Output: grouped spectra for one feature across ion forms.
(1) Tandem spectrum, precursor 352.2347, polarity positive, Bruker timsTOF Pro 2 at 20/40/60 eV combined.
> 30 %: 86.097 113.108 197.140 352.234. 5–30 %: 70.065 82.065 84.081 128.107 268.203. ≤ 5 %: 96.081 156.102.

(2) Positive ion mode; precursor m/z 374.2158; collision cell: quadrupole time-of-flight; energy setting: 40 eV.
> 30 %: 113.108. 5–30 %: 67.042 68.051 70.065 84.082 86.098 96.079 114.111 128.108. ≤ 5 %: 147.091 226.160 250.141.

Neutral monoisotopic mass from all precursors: 351.2274 from 352.2347 as [M+H]+; 351.2266 from 374.2158 as [M+Na]+.
Question: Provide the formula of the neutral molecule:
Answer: C17H29N5O3
Question: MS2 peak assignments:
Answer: from the [M+H]+ precursor, 268.203 C14H26N3O2+; 197.140 C9H17N4O+; 128.107 C7H14NO+; 113.108 C6H13N2+; 86.097 C5H12N+
Question: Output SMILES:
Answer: CC(C)CC(NC(C)=O)C(=O)N1CCCN(Cc2noc(C)n2)CC1
